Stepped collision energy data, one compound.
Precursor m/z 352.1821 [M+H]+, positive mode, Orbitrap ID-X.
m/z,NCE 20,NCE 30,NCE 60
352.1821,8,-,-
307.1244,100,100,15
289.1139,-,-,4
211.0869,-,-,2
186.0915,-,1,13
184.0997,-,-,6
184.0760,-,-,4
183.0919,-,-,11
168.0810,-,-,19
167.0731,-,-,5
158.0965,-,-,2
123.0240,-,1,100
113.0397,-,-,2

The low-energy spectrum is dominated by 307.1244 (C19H16FN2O+), the high-energy spectrum by 123.0240 (C7H4FO+).
Q: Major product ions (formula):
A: 307.1244 C19H16FN2O+; 183.0919 C12H11N2+; 168.0810 C12H10N+; 123.0240 C7H4FO+
Q: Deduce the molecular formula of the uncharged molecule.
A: C21H22FN3O
Q: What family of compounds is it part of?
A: Organoheterocyclic compounds > Indoles and derivatives > Carbazoles
Q: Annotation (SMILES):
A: C(=O)(Nc1ccc2[nH]c3c(c2c1)CC(N(C)C)CC3)c1ccc(F)cc1
